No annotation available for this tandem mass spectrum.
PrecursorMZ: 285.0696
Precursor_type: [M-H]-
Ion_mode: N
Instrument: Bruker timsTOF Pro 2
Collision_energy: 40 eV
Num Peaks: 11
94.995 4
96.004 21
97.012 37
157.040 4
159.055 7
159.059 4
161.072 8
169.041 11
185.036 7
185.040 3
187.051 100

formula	C15H14N2O2S
groups	amide, lactam, benzene ring, thiophene
smiles	O=C(Cc1cccs1)Nc1ccc2c(c1)CCC(=O)N2
